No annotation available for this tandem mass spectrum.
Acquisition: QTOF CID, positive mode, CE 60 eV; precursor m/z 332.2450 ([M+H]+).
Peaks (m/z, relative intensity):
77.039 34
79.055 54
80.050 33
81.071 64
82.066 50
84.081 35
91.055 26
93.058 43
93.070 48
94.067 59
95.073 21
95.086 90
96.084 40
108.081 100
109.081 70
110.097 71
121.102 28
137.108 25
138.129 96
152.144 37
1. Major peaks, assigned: 138.129 C9H16N+, 108.081 C7H10N+, 95.086 C7H11+
2. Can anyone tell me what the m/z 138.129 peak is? C9H16N+
3. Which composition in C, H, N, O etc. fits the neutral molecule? C18H29N5O
4. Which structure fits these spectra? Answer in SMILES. O=C(Cn1cc(C2CCNCC2)nn1)N1CCCC2CCCCC21
